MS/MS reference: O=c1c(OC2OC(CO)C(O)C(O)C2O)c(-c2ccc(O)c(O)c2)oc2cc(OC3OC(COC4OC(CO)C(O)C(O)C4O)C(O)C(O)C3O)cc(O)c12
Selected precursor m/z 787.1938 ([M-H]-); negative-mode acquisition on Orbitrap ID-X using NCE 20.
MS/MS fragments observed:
strong (>30%): 463.0883 [C21H19O12-] 787.1943 [C33H39O22-]
medium (5-30%): 301.0346 [C15H9O7-] 303.0938 625.1401 [C27H29O17-]
